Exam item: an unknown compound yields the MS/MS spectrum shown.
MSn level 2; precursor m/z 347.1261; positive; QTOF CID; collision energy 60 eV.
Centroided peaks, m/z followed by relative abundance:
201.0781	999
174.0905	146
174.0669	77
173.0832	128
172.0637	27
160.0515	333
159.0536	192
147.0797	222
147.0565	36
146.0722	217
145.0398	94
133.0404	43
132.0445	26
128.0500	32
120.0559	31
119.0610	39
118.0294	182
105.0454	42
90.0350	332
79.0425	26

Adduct [M+H]+ -> M = 347.1261 - 1.0073 = 346.1188 Da
We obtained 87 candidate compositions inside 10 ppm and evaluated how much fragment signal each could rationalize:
C12H20Cl2N8 +0.1 ppm, 86%
C15H15FN6O3 -0.4 ppm, 94%
C16H19N4O3P -1.9 ppm, 94%
C17H19ClN4O2 -2.4 ppm, 94%
C18H14N6O2 +2.9 ppm, 94%
Parsimony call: C18H14N6O2 (+2.9 ppm, RDBE 15) beats C15H15FN6O3, which covers the fragments equally but needs more heteroatom kinds.
Which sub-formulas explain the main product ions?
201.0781 C10H9N4O+, loss of C8H6N2O
173.0832 C9H9N4+, loss of C9H6N2O2
160.0515 C8H6N3O+, loss of C10H9N3O
146.0722 C8H8N3+, loss of C10H7N3O2
145.0398 C8H5N2O+, loss of C10H10N4O
118.0294 C7H4NO+, loss of C11H11N5O
90.0350 C6H4N+, loss of C12H11N5O2
Likely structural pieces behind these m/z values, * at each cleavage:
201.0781 *C(=O)Nc1cccc(-c2nncn2C)c1
173.0832 *Nc1cccc(-c2nncn2C)c1
146.0722 *c1cccc(-c2nncn2*)c1
145.0398 *c1cc(-c2cccnc2)on1
ID: c1ncccc1-c1cc(C(=O)Nc2cccc(-c3nncn3C)c2)no1  FORMULA: C18H14N6O2
